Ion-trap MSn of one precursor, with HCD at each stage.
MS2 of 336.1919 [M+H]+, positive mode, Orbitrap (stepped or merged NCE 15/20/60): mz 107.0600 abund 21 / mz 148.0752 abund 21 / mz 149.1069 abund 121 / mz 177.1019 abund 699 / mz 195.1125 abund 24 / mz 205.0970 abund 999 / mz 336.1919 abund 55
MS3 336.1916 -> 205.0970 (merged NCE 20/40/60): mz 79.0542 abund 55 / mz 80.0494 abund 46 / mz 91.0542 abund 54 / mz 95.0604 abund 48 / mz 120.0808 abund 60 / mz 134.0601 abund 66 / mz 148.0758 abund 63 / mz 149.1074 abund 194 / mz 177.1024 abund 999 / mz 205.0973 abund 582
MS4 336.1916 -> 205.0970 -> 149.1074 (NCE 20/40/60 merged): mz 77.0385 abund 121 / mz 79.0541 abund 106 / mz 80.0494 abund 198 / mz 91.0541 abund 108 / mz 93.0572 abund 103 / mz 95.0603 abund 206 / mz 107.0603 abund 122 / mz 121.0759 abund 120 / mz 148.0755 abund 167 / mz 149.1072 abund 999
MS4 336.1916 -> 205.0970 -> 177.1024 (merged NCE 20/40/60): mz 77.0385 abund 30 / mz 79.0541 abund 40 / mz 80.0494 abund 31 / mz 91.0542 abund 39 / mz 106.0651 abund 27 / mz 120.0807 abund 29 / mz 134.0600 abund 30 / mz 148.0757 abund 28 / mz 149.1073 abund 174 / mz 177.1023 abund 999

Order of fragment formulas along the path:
C17H26N3O4+ -(C6H13NO2)-> C11H13N2O2+ -(C2O2)-> C9H13N2+
C17H26N3O4+ -(C6H13NO2)-> C11H13N2O2+ -(CO)-> C10H13N2O+
Q: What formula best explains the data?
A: C17H25N3O4
Q: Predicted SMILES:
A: CC(C)CC(NC(=O)Cn1nc2c(cc1=O)CCCCC2)C(=O)O
Q: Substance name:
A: 4-Methyl-2-(2-(3-oxo-2H,3H,5H,6H,7H,8H,9H-cyclohepta(C)pyridazin-2-YL)acetamido)pentanoic acid
